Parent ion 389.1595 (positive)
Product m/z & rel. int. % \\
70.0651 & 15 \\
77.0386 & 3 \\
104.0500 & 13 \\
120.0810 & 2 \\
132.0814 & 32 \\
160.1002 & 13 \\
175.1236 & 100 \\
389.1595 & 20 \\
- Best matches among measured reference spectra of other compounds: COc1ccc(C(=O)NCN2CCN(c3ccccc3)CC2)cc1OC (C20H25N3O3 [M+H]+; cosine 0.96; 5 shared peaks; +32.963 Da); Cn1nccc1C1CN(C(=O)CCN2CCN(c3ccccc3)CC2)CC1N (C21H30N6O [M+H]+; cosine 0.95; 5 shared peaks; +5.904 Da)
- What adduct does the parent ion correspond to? [M+H]+
- Formula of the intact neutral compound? C20H19F3N4O
- Product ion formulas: 104.0500 C7H6N+, 77.0386 C6H5+, 70.0651 C4H8N+
- Substructure-indicative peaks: 77.0386 = phenyl
- Assigned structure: FC(F)(F)c1cccc(-c2noc(CN3CCN(c4ccccc4)CC3)n2)c1
- MS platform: Bruker timsTOF Pro 2
- Energy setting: 20/40/60 eV combined
- CCS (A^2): 187.4
